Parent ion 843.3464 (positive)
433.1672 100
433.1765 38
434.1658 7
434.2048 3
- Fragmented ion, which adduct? [2M+Na]+
- Molecular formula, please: C24H24F2N2O2
- Elemental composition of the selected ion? C48H48F4N4NaO4+
- Instrument: Bruker timsTOF Pro 2
- Energy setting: stepped 20/40/60 eV
- Collision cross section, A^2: 271.1
